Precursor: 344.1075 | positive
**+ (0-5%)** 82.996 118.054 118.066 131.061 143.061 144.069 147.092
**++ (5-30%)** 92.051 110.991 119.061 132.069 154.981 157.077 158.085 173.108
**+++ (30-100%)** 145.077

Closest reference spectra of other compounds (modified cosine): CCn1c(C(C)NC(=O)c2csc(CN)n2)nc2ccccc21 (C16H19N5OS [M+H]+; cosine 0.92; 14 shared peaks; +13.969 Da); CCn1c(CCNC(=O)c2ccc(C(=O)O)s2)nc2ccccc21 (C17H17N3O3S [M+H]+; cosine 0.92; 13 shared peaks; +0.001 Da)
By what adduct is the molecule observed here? [M+H]+
Possible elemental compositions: C12H12F3N7O2 (-0.7 ppm), C17H17N3O3S (+3.4 ppm), C12H23FNO5PS (-4.8 ppm), C10H20ClFN5O3P (+7.6 ppm), C10H14FN9O2S (+7.9 ppm); 77 CHNOPSFCl formulas within 10 ppm
Formula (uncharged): C17H17N3O3S
Peak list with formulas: 173.108 C11H13N2+; 158.085 C10H10N2+; 145.077 C9H9N2+
SMILES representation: CCn1c(C(C)NC(=O)c2ccc(C(=O)O)s2)nc2ccccc21
Compound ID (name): 5-{[1-(1-ethyl-1H-1,3-benzodiazol-2-yl)ethyl]carbamoyl}thiophene-2-carboxylic acid
Instrument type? Bruker timsTOF Pro 2
CE: 60 eV
CCS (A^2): 184.8
